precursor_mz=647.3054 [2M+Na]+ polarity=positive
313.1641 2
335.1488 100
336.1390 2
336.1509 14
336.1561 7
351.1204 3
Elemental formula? C17H20N4O2
Fragment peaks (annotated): 335.1488 C17H20N4NaO2+
Sum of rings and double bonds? 10
Instrument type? Bruker timsTOF Pro 2
Which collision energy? 20 eV
Collision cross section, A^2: 247.1
